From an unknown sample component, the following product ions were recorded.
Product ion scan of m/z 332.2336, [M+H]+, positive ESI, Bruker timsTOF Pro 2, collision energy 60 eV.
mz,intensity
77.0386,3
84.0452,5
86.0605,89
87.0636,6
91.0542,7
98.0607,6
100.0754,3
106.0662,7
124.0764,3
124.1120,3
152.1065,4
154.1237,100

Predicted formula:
C19H29N3O2
Give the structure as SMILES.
CN(C)Cc1cccc(NC(=O)C2COCCN2CC2CCC2)c1
